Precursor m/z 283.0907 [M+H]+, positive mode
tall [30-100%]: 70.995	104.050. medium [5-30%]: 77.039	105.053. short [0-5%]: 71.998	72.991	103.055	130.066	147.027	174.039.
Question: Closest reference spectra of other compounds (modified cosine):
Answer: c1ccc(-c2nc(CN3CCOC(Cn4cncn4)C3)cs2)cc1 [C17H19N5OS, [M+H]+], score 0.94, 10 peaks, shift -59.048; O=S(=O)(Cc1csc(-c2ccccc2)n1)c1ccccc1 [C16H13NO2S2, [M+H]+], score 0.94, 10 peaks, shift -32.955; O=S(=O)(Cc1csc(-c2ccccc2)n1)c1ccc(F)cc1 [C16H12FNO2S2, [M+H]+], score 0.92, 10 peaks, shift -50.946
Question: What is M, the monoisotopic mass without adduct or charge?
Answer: 282.0827
Question: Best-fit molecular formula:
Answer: C16H14N2OS
Question: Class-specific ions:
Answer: 77.039 = phenyl
Question: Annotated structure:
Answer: Cc1ccc(OCc2csc(-c3ccccc3)n2)nc1
Question: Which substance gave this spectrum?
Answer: 5-methyl-2-[(2-phenyl-1,3-thiazol-4-yl)methoxy]pyridine
Question: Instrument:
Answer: Bruker timsTOF Pro 2
Question: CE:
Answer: 60 eV
Question: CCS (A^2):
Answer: 162.9
